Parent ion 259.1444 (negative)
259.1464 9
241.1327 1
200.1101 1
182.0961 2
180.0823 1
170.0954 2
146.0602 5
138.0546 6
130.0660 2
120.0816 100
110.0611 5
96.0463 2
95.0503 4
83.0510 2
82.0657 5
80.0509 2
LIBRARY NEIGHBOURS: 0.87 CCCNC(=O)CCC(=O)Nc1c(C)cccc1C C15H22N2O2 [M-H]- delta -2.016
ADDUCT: [M-H]-
FORMULA: C15H20N2O2
FRAGMENTS: 138.0546 C7H8NO2-; 120.0816 C8H10N-; 82.0657 C5H8N-
GROUPS: amide; lactam; benzene ring
SMILES: Cc1ccc(NC(=O)C2CCCCC(=O)N2)c(C)c1
INSTRUMENT: Bruker timsTOF Pro 2
COLLISION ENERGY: 40 eV
CCS: 167.5
